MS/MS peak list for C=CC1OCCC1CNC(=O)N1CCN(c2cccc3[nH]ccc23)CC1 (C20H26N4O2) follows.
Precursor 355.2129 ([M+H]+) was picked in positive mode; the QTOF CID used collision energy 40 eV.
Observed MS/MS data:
dominant, above 30% of base peak: [157.077 / 158.084 / 159.092 / 202.134 / 228.113]
intermediate, 5-30%: [156.068 / 185.108]
CCS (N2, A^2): 181.1
